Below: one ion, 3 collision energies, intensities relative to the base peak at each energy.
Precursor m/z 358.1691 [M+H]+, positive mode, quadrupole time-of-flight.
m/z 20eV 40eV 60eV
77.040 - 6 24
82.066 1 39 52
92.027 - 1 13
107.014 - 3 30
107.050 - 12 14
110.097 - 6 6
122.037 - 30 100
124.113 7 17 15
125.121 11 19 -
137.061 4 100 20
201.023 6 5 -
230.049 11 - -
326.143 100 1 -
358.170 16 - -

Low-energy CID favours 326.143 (C16H24NO4S+), whereas high-energy CID favours 122.037 (C7H6O2+).
FRAGMENTS	326.143 C16H24NO4S+, 230.049 C9H12NO4S+, 137.061 C8H9O2+, 125.121 C8H15N+, 124.113 C8H14N+, 122.037 C7H6O2+, 107.050 C7H7O+, 92.027 C6H4O+
FORMULA	C17H27NO5S
SMILES	COCCC1CCCCN(S(=O)(=O)c2cc(OC)cc(OC)c2)C1
